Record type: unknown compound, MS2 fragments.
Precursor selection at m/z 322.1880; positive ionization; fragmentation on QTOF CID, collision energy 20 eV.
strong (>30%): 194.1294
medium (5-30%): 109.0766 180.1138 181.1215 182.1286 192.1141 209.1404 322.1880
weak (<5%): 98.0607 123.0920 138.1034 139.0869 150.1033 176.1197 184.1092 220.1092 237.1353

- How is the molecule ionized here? [M+H]+
- Which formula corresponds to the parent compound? C15H23N5O3
- Double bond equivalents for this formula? 7
- SMILES: CCn1cc(C2CN(Cc3nc(CCOC)no3)CCO2)cn1
